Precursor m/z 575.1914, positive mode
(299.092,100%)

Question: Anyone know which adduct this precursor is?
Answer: [2M+Na]+
Question: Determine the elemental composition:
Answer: C13H13FN4O2
Question: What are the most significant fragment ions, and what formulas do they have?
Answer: 299.092 C13H13FN4NaO2+
Question: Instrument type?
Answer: Bruker timsTOF Pro 2
Question: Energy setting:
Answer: 20 eV
Question: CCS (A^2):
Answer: 237.9
